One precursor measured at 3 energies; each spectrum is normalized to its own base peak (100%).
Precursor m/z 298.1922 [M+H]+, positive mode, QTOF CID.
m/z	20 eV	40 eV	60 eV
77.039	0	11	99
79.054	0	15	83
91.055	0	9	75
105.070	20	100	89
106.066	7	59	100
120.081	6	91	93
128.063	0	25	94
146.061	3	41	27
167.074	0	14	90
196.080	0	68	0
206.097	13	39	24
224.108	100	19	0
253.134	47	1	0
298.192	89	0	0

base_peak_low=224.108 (C15H14NO+); base_peak_high=106.066 (C7H8N+)
- Identify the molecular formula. C18H23N3O
- Structure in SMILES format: CN(C)Cc1cccc(CNC(=O)c2[nH]ccc2C2CC2)c1
- Compound: 3-cyclopropyl-N-({3-[(dimethylamino)methyl]phenyl}methyl)-1H-pyrrole-2-carboxamide
